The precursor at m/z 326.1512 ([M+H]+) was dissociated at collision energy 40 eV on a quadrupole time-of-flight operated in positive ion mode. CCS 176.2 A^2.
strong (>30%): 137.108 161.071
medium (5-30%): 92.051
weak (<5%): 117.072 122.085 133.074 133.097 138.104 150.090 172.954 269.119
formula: C18H19N3O3
fragments: 161.071 C9H9N2O+, 150.090 C9H12NO+, 92.051 C6H6N+
name: N-[4-(2-hydroxyethyl)phenyl]-2-(3-methyl-2-oxo-2,3-dihydro-1H-1,3-benzodiazol-1-yl)acetamide
smiles: Cn1c(=O)n(CC(=O)Nc2ccc(CCO)cc2)c2ccccc21
